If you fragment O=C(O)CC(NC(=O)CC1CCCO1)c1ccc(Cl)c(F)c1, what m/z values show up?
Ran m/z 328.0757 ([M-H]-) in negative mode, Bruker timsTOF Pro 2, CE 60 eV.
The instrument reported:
mz,intensity,formula
155.0065,35,C8H5ClF-
128.9895,30,C6H3ClF-
128.0699,68,C6H10NO2-
119.0296,100,C8H4F-
108.9849,23,C6H2Cl-
99.0269,6,
98.0635,3,
95.0299,14,C6H4F-
85.0676,9,C5H9O-
83.0511,4,C5H7O-
75.0249,15,
